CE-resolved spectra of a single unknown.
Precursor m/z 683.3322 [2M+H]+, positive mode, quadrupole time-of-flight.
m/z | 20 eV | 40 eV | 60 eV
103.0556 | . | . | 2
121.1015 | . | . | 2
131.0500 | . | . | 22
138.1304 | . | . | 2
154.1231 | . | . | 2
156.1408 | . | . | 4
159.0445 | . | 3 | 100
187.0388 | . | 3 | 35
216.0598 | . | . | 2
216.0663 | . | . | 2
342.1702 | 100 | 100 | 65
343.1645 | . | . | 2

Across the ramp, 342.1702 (C20H24NO4+) is the base peak at the low end and 159.0445 (C10H7O2+) at the high end.
Q: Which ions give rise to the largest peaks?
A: 342.1702 C20H24NO4+, 187.0388 C11H7O3+, 159.0445 C10H7O2+, 131.0500 C9H7O+
Q: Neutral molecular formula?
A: C20H23NO4
Q: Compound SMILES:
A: Cc1c(C(=O)N2CCC(C3CCOC3)CC2)oc(=O)c2ccccc12
